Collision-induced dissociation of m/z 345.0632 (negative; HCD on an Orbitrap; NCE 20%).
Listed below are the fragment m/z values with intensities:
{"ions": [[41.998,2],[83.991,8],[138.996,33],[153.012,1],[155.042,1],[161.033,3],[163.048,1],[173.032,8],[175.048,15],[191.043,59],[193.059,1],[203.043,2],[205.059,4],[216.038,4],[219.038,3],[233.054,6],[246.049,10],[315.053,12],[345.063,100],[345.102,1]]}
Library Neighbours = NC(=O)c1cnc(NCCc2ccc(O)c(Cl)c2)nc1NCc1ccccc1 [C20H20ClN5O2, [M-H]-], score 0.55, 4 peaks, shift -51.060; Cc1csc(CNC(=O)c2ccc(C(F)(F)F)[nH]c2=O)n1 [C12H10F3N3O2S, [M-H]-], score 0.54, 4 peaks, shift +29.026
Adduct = [M-H]-
Candidate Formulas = C14H15FO9 (+1.3 ppm), C13H13F3N4O2S (-1.9 ppm), C11H16F2O10 (-2.0 ppm); 55 CHNOPSFCl formulas within 5 ppm
Formula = C13H13F3N4O2S
Fragments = 315.053 C12H10F3N4OS-; 175.048 C7H6F3N2-; 173.032 C7H4F3N2-; 138.996 C5H3N2OS-
Smiles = O=C(Cn1nc(C(F)(F)F)c2c1CCOC2)NCc1nccs1
